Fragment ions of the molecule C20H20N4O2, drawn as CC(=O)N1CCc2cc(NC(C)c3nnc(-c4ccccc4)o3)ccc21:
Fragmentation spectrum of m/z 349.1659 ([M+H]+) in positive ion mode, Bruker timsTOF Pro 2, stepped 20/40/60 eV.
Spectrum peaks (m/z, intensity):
strong, over 30%:
133.078, 134.085, 176.095, 203.119, 228.114, 349.166
medium, 5 to 30%:
161.108, 186.102
CCS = 189.2
